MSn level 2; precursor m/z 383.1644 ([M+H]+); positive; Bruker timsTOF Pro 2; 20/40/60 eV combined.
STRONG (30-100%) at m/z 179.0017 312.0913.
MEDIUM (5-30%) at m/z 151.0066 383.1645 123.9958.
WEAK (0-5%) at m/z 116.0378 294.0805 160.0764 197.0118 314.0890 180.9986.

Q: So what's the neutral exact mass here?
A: 382.1560
Q: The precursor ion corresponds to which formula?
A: C21H24ClN4O+
Q: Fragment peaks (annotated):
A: 312.0913 C17H15ClN3O+; 179.0017 C8H4ClN2O+; 151.0066 C7H4ClN2+
Q: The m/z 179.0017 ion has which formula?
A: C8H4ClN2O+
Q: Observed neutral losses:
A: C4H9N (pyrrolidine) to 312.0913
Q: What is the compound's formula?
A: C21H23ClN4O
Q: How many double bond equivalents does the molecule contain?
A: 12
Q: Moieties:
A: amide, tertiary amine, benzene ring, pyridine, pyrrolidine, pyrazole, aryl chloride
Q: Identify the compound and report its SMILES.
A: Cc1ccc(C(CNC(=O)c2cc3cc(Cl)ccn3n2)N2CCCC2)cc1
